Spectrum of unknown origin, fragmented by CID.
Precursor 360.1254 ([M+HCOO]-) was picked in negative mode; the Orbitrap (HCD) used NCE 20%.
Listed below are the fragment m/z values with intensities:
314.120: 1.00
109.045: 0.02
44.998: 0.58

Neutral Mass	315.1271
Precursor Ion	C19H19FNO5-
Fragments	314.120 C18H17FNO3-; 44.998 CHO2-
Neutral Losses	CH2O2 (formic acid from the adduct) to 314.120
Formula	C18H18FNO3
Rdbe	10
Groups	amide; benzene ring; aryl fluoride
Smiles	O=C(Cc1ccc(F)cc1)Nc1cccc(C2OCCCO2)c1
